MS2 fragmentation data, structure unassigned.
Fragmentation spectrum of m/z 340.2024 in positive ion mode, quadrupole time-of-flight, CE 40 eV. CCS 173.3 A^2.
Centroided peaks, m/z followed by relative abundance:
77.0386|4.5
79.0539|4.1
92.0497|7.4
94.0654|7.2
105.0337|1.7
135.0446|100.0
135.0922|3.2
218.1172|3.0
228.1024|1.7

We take [M+H]+, so the intact neutral weighs 340.2024 - 1.0073 = 339.1951 Da.
29 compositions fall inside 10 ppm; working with C20H25N3O2 (+1.3 ppm; RDBE 10).
How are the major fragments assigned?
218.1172 C13H16NO2+, loss of C7H10N2
135.0922 C8H11N2+, loss of C12H15NO2
135.0446 C8H7O2+, loss of C12H19N3
94.0654 C6H8N+, loss of C14H18N2O2
92.0497 C6H6N+, loss of C14H20N2O2
79.0539 C6H7+, loss of C14H19N3O2
77.0386 C6H5+, loss of C14H21N3O2; phenyl
Explained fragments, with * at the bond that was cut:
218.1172 *CC1CCN(Cc2cccc3c2OCO3)C1
135.0922 *CN(C)Cc1cccnc1
135.0446 *Cc1cccc2c1OCO2
94.0654 *Cc1cccnc1
Note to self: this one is CN(Cc1cccnc1)CC1CCN(Cc2cccc3c2OCO3)C1, C20H25N3O2.
